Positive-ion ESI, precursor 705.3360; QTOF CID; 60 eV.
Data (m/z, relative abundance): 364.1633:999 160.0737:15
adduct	[2M+Na]+
formula	C19H23N3O3
rdbe	10
groups	amide, lactam, benzene ring
smiles	O=C1CC2(NC(=O)CN3CCc4ccccc4C3=O)CCCCC2N1
